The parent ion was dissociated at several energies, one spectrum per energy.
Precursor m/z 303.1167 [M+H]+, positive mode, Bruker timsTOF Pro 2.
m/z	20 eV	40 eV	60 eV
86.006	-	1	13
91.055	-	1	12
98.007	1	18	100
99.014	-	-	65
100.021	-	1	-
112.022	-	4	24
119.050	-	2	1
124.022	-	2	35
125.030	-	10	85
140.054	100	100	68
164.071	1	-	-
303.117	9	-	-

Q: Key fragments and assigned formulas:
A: 140.054 C7H10NS+; 125.030 C6H7NS+; 124.022 C6H6NS+; 112.022 C5H6NS+; 91.055 C7H7+; 86.006 C3H4NS+
Q: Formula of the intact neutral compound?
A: C16H18N2O2S
Q: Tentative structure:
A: CCC(C)(NC(=O)C1Cc2ccccc2O1)c1nccs1
Q: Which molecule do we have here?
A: N-[2-(1,3-thiazol-2-yl)butan-2-yl]-2,3-dihydro-1-benzofuran-2-carboxamide
